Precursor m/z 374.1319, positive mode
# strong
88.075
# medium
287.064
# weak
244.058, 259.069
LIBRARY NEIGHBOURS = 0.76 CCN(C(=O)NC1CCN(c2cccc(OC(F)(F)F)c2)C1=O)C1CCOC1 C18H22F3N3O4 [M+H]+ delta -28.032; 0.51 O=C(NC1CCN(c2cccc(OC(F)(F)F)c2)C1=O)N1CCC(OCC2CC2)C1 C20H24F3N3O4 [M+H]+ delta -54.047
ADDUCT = [M+H]+
CANDIDATE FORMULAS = C13H22ClF6NO2 (+0.8 ppm), C16H18F3N3O4 (-0.9 ppm), C17H22F2NO4P (-2.2 ppm), C12H25FN3O5PS (+2.6 ppm), C10H22F2N7O2PS (-4.1 ppm); 53 CHNOPSFCl formulas within 5 ppm
FORMULA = C16H18F3N3O4
FRAGMENTS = 287.064 C12H10F3N2O3+; 88.075 C4H10NO+
SMILES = O=C(NC1CCN(c2cccc(OC(F)(F)F)c2)C1=O)N1CCCCO1
INSTRUMENT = Orbitrap ID-X
COLLISION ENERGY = 30% (normalized)
